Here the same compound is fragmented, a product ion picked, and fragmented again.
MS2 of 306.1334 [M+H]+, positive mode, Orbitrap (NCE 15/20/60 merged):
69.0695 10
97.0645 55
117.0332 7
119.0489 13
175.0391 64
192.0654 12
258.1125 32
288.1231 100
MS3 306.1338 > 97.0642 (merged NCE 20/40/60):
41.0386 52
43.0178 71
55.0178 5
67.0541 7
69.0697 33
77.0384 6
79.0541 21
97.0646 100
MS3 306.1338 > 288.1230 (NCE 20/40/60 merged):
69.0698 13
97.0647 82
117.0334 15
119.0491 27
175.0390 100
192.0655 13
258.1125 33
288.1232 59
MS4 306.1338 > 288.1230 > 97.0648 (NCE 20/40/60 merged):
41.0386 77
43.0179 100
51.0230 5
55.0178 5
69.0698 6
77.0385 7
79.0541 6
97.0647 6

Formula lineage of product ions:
C16H20NO5+ -(C10H11NO4)-> C6H9O+
C16H20NO5+ -(H2O)-> C16H18NO4+ -(C10H9NO3)-> C6H9O+
{"formula": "C16H19NO5", "smiles": "COc1cccc2cc(C(=O)NCC3(O)CCOCC3)oc12"}
